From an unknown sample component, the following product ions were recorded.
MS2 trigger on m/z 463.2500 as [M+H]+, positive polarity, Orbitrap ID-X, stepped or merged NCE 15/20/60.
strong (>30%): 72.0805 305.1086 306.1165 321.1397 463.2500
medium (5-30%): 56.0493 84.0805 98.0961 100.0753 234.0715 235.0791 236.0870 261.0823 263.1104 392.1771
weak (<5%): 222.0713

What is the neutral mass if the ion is [M+H]+? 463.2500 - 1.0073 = 462.2427 Da.
Accurate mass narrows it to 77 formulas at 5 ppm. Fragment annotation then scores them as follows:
C20H39N4O4PS -0.5 ppm, 91%
C27H31FN4O2 -0.8 ppm, 100%
C21H39ClN4O3S -0.9 ppm, 96%
C18H34N6O8 -2.4 ppm, 93%
C27H31FN4O2 is favoured by the fragmentation data (-0.8 ppm; RDBE 14).
Explained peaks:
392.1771 C23H23FN3O2+, loss of pyrrolidine (C4H9N)
321.1397 C20H18FN2O+, loss of C7H14N2O
306.1165 C19H15FN2O+, loss of C8H17N2O
305.1086 C19H14FN2O+, loss of C8H18N2O
263.1104 C18H14FN+, loss of C9H18N3O2
261.0823 C17H10FN2+, loss of C10H22N2O2
234.0715 C16H9FN+, loss of C11H23N3O2
98.0961 C6H12N+, loss of C21H20FN3O2
72.0805 C4H10N+, loss of C23H22FN3O2
Fragment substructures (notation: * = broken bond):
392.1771 *CCNC(=O)c1cc(-c2ccc(CN3CCOCC3)cc2)nc2ccc(F)cc12
321.1397 *c1cc(-c2ccc(CN3CCOCC3)cc2)nc2ccc(F)cc12
306.1165 *CCNC(=O)c1cc(-c2ccc(C*)cc2)nc2ccc(F)cc12
305.1086 *CCNC(=O)c1cc(-c2ccc(C*)cc2)nc2ccc(F)cc12
The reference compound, O=C(NCCN1CCCC1)c1cc(-c2ccc(CN3CCOCC3)cc2)nc2ccc(F)cc12, has the formula C27H31FN4O2.
